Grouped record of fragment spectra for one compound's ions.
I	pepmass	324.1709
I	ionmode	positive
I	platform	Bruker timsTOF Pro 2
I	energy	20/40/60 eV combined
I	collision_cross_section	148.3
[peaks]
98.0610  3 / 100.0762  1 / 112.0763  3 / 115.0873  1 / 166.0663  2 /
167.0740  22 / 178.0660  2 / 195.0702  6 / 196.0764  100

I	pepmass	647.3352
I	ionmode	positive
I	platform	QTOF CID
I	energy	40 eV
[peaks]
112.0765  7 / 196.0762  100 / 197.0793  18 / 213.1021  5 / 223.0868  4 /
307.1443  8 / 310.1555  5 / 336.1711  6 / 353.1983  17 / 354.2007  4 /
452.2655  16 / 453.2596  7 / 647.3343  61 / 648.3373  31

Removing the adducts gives 323.1636 from 324.1709 as [M+H]+, 323.1640 from 647.3352 as [2M+H]+.
- Which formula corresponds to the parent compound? C19H21N3O2
- Which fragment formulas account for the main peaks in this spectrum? from the [2M+H]+ precursor, 310.1555 C18H20N3O2+; 307.1443 C19H19N2O2+; 213.1021 C13H13N2O+; 196.0762 C13H10NO+; 112.0765 C6H10NO+
- Molecular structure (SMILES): O=C(NC1COC2(CNC2)C1)c1ccccc1Nc1ccccc1
